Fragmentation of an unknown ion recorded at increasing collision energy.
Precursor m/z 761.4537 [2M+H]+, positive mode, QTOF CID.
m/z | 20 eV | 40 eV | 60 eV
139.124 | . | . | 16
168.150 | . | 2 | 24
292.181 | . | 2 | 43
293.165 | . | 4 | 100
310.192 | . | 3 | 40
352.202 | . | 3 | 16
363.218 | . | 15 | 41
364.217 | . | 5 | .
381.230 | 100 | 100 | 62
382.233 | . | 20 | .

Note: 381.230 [C22H29N4O2+] is the top peak at low CE, replaced by 293.165 [C19H21N2O+] once the energy is high.
{"fragments": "381.230 C22H29N4O2+; 363.218 C22H27N4O+; 352.202 C21H26N3O2+; 310.192 C19H24N3O+; 293.165 C19H21N2O+; 292.181 C19H22N3+; 168.150 C9H18N3+; 139.124 C8H15N2+", "formula": "C22H28N4O2", "smiles": "Cc1ccc(-c2cncc(C(=O)N3CCCCC3CNC(=O)CCN)c2)cc1"}
